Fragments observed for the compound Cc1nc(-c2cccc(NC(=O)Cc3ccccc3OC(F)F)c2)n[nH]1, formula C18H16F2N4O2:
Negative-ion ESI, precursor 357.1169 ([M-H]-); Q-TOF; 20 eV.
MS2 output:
186.063|0.030
186.072|0.030
200.069|1.000
237.071|0.054
271.116|0.045
337.112|0.839 C18H14FN4O2-
CCS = 204.1
